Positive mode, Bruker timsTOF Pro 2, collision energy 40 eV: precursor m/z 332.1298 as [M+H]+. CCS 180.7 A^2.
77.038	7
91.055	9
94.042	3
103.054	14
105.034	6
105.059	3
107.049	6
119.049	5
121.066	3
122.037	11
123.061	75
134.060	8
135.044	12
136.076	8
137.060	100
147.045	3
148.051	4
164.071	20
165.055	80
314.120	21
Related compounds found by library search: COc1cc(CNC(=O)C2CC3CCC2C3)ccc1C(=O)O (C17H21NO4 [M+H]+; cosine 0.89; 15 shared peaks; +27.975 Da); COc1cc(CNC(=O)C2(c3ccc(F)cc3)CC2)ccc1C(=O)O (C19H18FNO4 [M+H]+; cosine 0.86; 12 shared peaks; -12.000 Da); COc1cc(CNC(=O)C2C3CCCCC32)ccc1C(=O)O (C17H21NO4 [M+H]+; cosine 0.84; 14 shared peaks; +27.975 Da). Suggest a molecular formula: C18H18FNO4. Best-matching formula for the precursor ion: C18H19FNO4+. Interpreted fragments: 314.120 C18H17FNO3+, 137.060 C8H9O2+, 123.061 C8H8F+. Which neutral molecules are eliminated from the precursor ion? H2O (water) to 314.120. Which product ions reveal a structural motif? 135.044 = methylenedioxybenzyl or methoxybenzoyl, 105.034 = benzoyl, 77.038 = phenyl. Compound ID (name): 4-{[2-(2-fluorophenyl)propanamido]methyl}-2-methoxybenzoic acid. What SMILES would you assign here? c1cccc(F)c1C(C)C(=O)NCc1ccc(C(=O)O)c(OC)c1.
